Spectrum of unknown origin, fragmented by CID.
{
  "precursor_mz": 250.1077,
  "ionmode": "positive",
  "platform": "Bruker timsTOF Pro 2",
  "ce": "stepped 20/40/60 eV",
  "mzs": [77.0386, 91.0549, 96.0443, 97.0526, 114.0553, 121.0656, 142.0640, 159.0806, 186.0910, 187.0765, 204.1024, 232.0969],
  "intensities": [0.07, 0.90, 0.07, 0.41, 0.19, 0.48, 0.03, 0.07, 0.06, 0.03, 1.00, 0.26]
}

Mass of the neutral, [M+H]+ basis: 250.1077 - 1.0073 = 249.1004 Da
10 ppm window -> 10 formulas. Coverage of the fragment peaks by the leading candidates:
C13H15NO4 +1.3 ppm, 100%
C11H17F2NOS +2.1 ppm, 63%
C7H16N5O3P +5.4 ppm, 100%
C11H12FN5O -8.7 ppm, 87%
Tied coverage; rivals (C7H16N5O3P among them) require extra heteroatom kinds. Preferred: C13H15NO4, +1.3 ppm, RDBE 7.
Assign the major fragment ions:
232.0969 C13H14NO3+, loss of water (H2O)
204.1024 C12H14NO2+, loss of formic acid (or H2O + CO) (CH2O2)
186.0910 C12H12NO+, loss of CH4O3
121.0656 C8H9O+, loss of C5H7NO3
114.0553 C5H8NO2+, loss of C8H8O2
97.0526 C5H7NO+, loss of C8H9O3
96.0443 C5H6NO+, loss of C8H10O3
91.0549 C7H7+, loss of C6H9NO4
77.0386 C6H5+, loss of C7H11NO4; phenyl
Putative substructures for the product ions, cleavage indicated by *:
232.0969 *C(=O)C1(NC(=O)COc2ccccc2C)CC1
204.1024 *C1(NC(=O)COc2ccccc2C)CC1
121.0656 *COc1ccccc1C
114.0553 *OCC(=O)NC1(*)CC1
With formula C13H15NO4, the structure that explains the spectrum is Cc1ccccc1OCC(=O)NC1(C(=O)O)CC1.
